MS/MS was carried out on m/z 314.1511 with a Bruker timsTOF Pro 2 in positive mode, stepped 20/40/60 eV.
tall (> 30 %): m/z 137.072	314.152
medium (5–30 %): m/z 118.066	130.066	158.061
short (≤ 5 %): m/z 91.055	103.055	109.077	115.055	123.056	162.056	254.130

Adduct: [M+H]+
Formula: C17H19N3O3
Smiles: C(=O)(c1cc(CC)nn1C)N1CC(CC(=O)O)c2ccccc21
